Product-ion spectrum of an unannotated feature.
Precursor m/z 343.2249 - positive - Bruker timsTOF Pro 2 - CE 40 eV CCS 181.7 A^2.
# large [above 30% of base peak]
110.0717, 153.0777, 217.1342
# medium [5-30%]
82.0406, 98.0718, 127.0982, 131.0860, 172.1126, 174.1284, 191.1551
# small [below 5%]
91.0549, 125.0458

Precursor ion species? [M+H]+. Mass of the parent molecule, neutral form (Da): 342.2168. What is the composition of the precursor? C18H27N6O+. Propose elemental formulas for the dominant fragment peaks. 217.1342 C13H17N2O+, 174.1284 C12H16N+, 153.0777 C6H9N4O+, 127.0982 C5H11N4+, 110.0717 C5H8N3+. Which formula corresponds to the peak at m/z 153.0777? C6H9N4O+. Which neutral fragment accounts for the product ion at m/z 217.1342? C5H10N4. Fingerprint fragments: 91.0549 = benzyl/tropylium. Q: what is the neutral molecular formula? C18H26N6O. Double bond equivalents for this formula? 9. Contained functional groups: tertiary amine, urea, benzene ring, pyrrolidine. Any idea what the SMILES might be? CCn1cnnc1CNC(=O)NCC1CN(C)CC1c1ccccc1.
